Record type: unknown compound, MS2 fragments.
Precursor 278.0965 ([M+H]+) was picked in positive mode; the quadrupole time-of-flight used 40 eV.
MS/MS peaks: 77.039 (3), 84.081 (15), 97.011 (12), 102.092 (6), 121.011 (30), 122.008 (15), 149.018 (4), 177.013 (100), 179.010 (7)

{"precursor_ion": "C13H16N3O2S+", "fragments": "177.013 C8H5N2OS+; 149.018 C7H5N2S+; 102.092 C5H12NO+; 84.081 C5H10N+", "formula": "C13H15N3O2S", "rdbe": "8", "groups": "amide; alcohol; pyrrolidine; thiophene; pyrazole", "smiles": "N1(C(=O)c2cc(-c3cccs3)n[nH]2)CCCC1CO"}
